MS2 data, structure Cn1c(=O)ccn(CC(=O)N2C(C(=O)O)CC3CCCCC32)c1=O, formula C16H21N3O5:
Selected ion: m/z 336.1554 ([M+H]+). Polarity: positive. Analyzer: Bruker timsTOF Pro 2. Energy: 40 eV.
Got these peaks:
170.118 18
167.046 15
139.051 100
124.113 8
82.029 88
CCS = 176.8
